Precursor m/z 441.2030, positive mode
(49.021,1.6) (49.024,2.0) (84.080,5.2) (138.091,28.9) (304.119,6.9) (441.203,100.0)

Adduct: [M+H]+
Formula: C25H24N6O2
Fragments: 304.119 C17H14N5O+, 138.091 C8H12NO+, 84.080 C5H10N+
Class: Benzene and substituted derivatives / Diphenylethers
Name: Ibrutinib
Smiles: C=CC(=O)N1CCCC(n2nc(-c3ccc(Oc4ccccc4)cc3)c3c(N)ncnc32)C1
Instrument: Orbitrap ID-X
Collision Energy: 20% (normalized)
